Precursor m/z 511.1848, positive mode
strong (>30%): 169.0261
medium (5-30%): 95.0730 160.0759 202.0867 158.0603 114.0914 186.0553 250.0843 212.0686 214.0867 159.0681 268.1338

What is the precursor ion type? [M+H]+. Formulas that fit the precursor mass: C19H36F2O9S2 (+1.3 ppm), C28H25F3N2O4 (+1.7 ppm), C25H30Cl2F2N4O (+2.1 ppm), C23H34ClF3N2OS2 (+4.3 ppm); 207 CHNOPSFCl formulas within 5 ppm. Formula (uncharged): C28H25F3N2O4. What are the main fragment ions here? 169.0261 C9H4F3+, 160.0759 C10H10NO+, 95.0730 C6H9N+. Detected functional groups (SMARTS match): carboxylic acid; ketone; methoxy; tertiary amine; benzene ring; pyridine; piperidine. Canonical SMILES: O(C)c1ccc2nccc(C(=O)CCC3CCN(CC#Cc4cc(F)cc(F)c4F)CC3C(=O)O)c2c1. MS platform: Orbitrap ID-X. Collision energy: NCE 60%.
